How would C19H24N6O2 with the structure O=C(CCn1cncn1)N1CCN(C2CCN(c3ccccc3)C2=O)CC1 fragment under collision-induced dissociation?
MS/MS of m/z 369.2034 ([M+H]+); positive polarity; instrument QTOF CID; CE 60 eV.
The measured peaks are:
70.041/7 [C2H4N3+] 77.039/15 [C6H5+] 79.055/6 [C6H7+] 83.061/9 [C4H7N2+] 84.069/13 [C4H8N2+] 98.061/15 [C5H8NO+] 104.050/22 [C7H6N+] 106.066/100 [C7H8N+] 110.085/7 [C6H10N2+] 113.108/43 [C6H13N2+] 117.058/10 [C8H7N+] 124.076/18 [C7H10NO+] 130.065/6 [C9H8N+] 132.045/8 [C8H6NO+] 132.081/23 [C9H10N+] 158.061/9 [C10H8NO+] 160.076/27 [C10H10NO+] 167.118/12 [C9H15N2O+] 173.108/6 [C11H13N2+] 230.129/6 [C13H16N3O+]
Ion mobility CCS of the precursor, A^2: 180.4
